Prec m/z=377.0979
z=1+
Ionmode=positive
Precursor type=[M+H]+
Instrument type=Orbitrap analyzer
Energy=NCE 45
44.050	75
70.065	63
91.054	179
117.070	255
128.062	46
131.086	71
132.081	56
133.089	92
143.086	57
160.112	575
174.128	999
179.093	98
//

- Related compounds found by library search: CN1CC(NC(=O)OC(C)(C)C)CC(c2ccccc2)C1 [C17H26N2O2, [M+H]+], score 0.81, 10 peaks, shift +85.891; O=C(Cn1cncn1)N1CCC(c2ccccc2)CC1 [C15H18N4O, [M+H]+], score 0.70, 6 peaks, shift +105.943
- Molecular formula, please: C17H21BrN4O
- Identify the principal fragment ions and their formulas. 179.093 C8H11N4O+; 174.128 C12H16N+; 160.112 C11H14N+; 133.089 C9H11N+; 131.086 C10H11+; 117.070 C9H9+; 91.054 C7H7+; 44.050 C2H6N+
- Name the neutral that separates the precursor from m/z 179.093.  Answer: C9H11Br
- Informative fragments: 91.054 = benzyl/tropylium
- Compound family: Organoheterocyclic compounds > Piperidines > Phenylpiperidines
- Assigned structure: CN1CC(Nc2cnn(C)c(=O)c2Br)CC(c2ccccc2)C1
